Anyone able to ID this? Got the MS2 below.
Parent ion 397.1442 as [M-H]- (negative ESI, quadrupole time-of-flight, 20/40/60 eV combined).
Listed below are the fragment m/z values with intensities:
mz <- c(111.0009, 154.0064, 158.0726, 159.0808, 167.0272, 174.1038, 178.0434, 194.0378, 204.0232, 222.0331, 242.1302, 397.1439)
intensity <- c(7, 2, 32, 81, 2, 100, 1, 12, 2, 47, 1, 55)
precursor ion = C21H22ClN4O2-
formula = C21H23ClN4O2
smiles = Cc1cc(NC(=O)CCCNC(=O)c2ccc(Cl)cc2)c(C#N)cc1N(C)C
